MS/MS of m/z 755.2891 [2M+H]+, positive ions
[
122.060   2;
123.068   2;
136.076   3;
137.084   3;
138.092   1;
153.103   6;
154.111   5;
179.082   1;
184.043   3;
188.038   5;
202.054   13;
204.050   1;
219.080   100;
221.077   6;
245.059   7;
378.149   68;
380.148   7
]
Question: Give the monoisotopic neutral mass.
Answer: 377.1409
Question: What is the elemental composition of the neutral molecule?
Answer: C18H23N3O4S
Question: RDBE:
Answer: 9
Question: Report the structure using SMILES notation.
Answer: CNC(=O)C1CCS(=O)(=O)C12CN(C(=O)NC1Cc3ccccc3C1)C2
Question: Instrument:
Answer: Bruker timsTOF Pro 2
Question: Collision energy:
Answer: stepped 20/40/60 eV
Question: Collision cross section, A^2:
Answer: 274.9
